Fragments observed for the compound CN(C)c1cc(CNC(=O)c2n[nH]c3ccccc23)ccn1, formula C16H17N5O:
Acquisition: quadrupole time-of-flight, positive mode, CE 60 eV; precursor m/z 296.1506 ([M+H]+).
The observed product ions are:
strong (>30%): 80.050 90.034 108.070 120.068 121.075 123.092 134.048 135.056 136.097 145.040 178.098
medium (5-30%): 92.050 93.058 94.066 107.061 117.045 119.061 150.103 163.074 176.083
Ion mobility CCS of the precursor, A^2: 176.2
